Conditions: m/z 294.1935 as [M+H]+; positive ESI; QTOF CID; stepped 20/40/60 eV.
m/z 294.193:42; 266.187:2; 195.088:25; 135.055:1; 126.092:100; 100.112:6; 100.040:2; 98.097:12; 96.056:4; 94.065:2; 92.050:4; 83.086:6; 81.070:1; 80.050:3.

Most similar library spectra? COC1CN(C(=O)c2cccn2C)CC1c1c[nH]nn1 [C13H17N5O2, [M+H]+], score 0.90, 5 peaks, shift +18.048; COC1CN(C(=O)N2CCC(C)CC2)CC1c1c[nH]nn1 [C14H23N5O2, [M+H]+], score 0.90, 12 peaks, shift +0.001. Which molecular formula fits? C14H23N5O2. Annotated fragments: 195.088 C8H11N4O2+; 126.092 C7H12NO+; 98.097 C6H12N+. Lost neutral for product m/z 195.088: C6H13N. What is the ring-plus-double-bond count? 6. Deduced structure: CC1CCCCN1C(=O)N1CC(OC)C(c2c[nH]nn2)C1.
